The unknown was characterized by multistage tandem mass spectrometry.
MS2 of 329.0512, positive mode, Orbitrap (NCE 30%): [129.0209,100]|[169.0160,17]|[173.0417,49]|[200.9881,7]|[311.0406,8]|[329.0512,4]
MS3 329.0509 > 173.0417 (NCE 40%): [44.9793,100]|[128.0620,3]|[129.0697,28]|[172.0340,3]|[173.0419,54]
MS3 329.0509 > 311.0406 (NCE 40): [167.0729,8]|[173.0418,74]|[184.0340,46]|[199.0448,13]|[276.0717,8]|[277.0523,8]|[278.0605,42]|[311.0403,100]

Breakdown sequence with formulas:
C17H14ClN2OS+ -(C6H5ClN2O)-> C11H9S+
C17H14ClN2OS+ -(H2O)-> C17H12ClN2S+
adduct	[M+H]+
formula	C17H13ClN2OS
smiles	O=C(CSc1ccc2ccccc2c1)Nc1ccc(Cl)cn1
